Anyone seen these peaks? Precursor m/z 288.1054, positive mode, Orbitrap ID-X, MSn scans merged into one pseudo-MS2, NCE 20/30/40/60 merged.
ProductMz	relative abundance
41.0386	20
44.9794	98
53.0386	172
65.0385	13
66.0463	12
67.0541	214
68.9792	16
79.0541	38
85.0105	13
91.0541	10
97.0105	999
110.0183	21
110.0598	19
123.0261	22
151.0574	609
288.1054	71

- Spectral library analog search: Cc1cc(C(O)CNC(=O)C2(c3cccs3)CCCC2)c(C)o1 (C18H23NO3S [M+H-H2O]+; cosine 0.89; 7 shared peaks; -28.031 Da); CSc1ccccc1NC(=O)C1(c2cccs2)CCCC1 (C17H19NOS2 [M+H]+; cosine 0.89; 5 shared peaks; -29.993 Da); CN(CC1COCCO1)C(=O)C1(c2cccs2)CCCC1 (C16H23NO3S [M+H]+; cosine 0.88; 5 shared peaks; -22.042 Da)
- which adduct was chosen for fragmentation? [M+H-H2O]+
- What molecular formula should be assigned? C16H19NO3S
- Connectivity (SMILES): O=C(NCC(O)c1ccoc1)C1(c2cccs2)CCCC1
